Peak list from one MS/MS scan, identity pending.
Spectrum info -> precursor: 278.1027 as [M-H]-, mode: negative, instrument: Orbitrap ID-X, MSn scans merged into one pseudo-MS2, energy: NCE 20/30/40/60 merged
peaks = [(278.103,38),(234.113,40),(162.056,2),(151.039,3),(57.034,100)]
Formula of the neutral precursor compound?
C14H17NO5
In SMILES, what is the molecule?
COc1ccccc1C(=O)N1CCOCC1CC(=O)O
